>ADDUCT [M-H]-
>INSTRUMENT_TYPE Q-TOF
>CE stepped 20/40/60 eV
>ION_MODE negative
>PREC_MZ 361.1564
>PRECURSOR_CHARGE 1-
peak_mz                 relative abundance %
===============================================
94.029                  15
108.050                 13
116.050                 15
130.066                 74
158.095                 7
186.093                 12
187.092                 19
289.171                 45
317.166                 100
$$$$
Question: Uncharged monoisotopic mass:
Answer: 362.1630
Question: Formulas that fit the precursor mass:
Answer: C22H22N2O3 (+1.8 ppm), C13H29Cl2FN4O2 (-4.1 ppm), C17H28FO5P (-6.0 ppm); 76 CHNOPSFCl formulas within 10 ppm
Question: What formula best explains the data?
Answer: C22H22N2O3
Question: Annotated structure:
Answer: Cn1c(C(=O)N2CCC(C(=O)O)(c3ccccc3)CC2)cc2ccccc21
